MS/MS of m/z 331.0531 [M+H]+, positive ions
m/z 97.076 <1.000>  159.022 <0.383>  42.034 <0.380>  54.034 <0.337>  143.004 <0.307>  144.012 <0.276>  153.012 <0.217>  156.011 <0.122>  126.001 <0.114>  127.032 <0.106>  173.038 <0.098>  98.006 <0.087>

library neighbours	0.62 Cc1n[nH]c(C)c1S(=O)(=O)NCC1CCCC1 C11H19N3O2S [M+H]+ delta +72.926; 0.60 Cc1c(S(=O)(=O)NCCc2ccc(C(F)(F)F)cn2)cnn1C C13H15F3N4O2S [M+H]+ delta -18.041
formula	C11H14N4O4S2
smiles	Cc1n[nH]c(C)c1S(=O)(=O)NCCc1nc(C(=O)O)cs1
instrument	Orbitrap ID-X
collision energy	NCE 60%
